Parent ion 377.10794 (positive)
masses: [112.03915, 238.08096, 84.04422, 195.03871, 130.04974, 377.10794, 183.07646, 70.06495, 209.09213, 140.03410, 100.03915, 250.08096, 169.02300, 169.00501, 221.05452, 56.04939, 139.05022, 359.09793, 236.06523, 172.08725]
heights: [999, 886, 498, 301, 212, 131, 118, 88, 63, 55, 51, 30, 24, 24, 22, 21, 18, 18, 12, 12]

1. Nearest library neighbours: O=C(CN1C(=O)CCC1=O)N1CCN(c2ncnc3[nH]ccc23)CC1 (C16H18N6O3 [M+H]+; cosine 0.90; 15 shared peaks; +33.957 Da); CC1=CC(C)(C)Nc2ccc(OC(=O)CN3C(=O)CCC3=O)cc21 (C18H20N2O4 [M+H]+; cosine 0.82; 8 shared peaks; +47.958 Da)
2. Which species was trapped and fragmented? [M+H]+
3. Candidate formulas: C17H17FN4O3S (+0.3 ppm), C25H13FN2O (-1.4 ppm), C12H17F5N4O2S (+3.8 ppm), C12H26ClN2O5PS (+4.8 ppm); 70 CHNOPSFCl formulas within 5 ppm
4. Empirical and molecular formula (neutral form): C17H17FN4O3S
5. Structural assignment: s1c(N2CCN(C(=O)CN3C(=O)CCC3=O)CC2)nc2c(F)cccc12
6. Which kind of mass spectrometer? Orbitrap ID-X
7. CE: NCE 45%
